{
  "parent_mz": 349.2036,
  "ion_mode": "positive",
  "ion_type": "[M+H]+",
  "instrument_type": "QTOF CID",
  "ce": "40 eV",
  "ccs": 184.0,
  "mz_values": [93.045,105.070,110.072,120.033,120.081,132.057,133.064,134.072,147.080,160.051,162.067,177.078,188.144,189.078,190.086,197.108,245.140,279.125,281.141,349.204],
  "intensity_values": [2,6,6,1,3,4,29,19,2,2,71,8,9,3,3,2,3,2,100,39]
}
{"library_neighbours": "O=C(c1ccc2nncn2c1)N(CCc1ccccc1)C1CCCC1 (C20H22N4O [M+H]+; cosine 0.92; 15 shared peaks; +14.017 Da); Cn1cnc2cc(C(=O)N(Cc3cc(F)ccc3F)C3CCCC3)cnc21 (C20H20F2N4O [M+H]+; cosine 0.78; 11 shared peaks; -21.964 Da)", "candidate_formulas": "C10H27ClF2N8O (-0.3 ppm), C21H24N4O (+3.8 ppm), C10H24N10O4 (-5.4 ppm), C18H28N4OS (-5.9 ppm); 32 CHNOPSFCl formulas within 10 ppm", "formula": "C21H24N4O", "groups": "amide; benzene ring; pyridine", "smiles": "C(CN(C(=O)c1ccc2nnc(C)n2c1)C1CCCC1)c1ccccc1"}
